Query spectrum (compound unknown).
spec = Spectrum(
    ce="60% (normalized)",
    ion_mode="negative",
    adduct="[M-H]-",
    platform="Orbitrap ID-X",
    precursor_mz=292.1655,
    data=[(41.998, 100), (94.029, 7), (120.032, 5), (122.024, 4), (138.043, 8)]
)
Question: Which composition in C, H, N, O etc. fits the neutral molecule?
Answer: C15H23N3O3
Question: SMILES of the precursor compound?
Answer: CC1CCCC(C)N(C(=O)Cc2c(C)[nH]c(=O)[nH]c2=O)C1
